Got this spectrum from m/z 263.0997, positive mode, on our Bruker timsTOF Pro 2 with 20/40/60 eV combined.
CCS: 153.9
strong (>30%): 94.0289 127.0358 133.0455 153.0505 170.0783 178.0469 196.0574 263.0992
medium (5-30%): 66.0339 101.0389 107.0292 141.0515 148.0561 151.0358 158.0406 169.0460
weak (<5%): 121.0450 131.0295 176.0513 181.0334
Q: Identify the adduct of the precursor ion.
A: [M+H]+
Q: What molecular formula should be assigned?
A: C14H12F2N2O
Q: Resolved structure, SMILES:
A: O=C(c1ccc[nH]1)N1CCc2c(F)ccc(F)c2C1
